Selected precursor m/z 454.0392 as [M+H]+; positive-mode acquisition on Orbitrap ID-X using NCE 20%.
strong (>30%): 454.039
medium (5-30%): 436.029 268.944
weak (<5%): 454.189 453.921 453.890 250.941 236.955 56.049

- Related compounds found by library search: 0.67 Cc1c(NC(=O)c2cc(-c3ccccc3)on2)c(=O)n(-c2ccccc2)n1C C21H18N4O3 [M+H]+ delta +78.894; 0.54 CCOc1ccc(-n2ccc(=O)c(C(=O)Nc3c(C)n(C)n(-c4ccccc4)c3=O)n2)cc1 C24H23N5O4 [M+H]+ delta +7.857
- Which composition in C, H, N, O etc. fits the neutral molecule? C21H16BrN3O4
- What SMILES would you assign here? Cc1c(NC(=O)c2cc3cc(Br)ccc3oc2=O)c(=O)n(-c2ccccc2)n1C
- State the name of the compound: 6-bromo-N-(1,5-dimethyl-3-oxo-2-phenyl-2,3-dihydro-1H-pyrazol-4-yl)-2-oxo-2H-chromene-3-carboxamide
